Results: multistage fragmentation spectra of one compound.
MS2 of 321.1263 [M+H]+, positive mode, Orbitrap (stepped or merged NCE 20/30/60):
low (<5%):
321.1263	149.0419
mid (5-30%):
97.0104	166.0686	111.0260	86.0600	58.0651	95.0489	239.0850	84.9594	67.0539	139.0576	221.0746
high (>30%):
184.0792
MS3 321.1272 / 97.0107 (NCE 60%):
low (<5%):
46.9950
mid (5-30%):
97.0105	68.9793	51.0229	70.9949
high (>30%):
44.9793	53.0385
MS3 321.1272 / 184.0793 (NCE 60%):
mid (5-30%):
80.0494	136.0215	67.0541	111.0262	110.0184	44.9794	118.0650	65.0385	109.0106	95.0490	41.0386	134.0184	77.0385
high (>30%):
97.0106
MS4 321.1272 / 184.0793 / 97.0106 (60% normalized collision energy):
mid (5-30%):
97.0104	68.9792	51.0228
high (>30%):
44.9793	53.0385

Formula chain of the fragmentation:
C16H21N2O3S+, minus C11H16N2O3 gives C5H5S+
C16H21N2O3S+, minus C7H7NO2 gives C9H14NOS+, minus C4H9NO gives C5H5S+
Molecular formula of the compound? C16H20N2O3S. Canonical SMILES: CC1CN(C(=O)NCCc2ccco2)CC(c2ccsc2)O1.
